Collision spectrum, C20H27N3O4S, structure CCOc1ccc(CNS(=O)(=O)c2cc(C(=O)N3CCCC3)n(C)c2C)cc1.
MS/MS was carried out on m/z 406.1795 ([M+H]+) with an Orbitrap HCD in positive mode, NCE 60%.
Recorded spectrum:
107.0487 <1.00> C7H7O+
55.0539 <0.46> C4H7+
98.0596 <0.41> C5H8NO+
207.1129 <0.31>
135.0801 <0.28> C9H11O+
138.0546 <0.23>
133.0644 <0.21> C9H9O+
186.0219 <0.16> C7H8NO3S+
122.0596 <0.15> C7H8NO+
94.0647 <0.07> C6H8N+
110.0596 <0.06>
70.0648 <0.05> C4H8N+
91.0538 <0.04> C7H7+
56.0128 <0.04> C2H2NO+
95.0724 <0.04> C6H9N+
105.0694 <0.03> C8H9+
